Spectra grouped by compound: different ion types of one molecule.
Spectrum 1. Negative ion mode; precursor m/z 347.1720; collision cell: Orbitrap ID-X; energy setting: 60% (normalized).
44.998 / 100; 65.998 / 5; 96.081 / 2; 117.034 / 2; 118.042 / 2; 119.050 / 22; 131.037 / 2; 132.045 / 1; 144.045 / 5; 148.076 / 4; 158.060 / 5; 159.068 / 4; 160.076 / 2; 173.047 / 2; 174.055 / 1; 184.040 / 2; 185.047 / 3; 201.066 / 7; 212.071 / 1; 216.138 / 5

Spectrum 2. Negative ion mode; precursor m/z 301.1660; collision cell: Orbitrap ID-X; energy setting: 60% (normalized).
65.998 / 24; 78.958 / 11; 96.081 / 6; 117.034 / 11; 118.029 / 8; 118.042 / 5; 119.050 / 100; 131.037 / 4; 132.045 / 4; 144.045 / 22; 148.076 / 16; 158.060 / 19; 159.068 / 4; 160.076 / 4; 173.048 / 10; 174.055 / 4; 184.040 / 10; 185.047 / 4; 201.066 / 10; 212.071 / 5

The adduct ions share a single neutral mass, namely 302.1738 from 347.1720 as [M+HCOO]-, 302.1733 from 301.1660 as [M-H]-.
Suggest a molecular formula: C16H22N4O2. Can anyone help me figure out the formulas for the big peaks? from the [M-H]- precursor, 158.060 C10H8NO-; 148.076 C9H10NO-; 144.045 C9H6NO-; 119.050 C8H7O-; 117.034 C8H5O-. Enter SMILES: CC(c1cccc(O)c1)N(C)C(=O)c1cn(C(C)(C)C)nn1.
